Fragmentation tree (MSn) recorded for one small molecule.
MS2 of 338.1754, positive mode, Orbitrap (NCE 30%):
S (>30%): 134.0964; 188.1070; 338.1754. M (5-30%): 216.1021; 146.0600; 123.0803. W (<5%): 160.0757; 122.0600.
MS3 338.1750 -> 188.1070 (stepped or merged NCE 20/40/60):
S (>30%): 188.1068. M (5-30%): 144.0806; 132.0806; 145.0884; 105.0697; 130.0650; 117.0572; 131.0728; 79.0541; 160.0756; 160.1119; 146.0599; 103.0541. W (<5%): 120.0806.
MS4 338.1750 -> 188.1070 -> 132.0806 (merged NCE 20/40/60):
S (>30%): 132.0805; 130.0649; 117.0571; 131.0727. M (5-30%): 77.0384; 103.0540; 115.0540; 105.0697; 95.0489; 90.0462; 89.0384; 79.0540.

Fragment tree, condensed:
C21H24NO3+ -(C9H10O2)-> C12H14NO+ -(C3H4O)-> C9H10N+
Question: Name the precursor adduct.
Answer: [M+H]+
Question: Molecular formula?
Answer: C21H23NO3
Question: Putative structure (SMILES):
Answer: Cc1ccc(N2CC(C(=O)Oc3cc(C)ccc3C)CC2=O)c(C)c1
